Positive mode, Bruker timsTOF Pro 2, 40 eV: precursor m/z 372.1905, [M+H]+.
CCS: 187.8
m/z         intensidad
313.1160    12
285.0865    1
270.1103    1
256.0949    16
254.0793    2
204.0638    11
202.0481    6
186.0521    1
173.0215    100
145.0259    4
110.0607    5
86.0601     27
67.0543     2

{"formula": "C18H24F3N3O2", "smiles": "c1cc(C(F)(F)F)ccc1C(=O)N(C)C1CCN(C(=O)N(C)CC)CC1", "name": "N-ethyl-N-methyl-4-[N-methyl-4-(trifluoromethyl)benzamido]piperidine-1-carboxamide"}
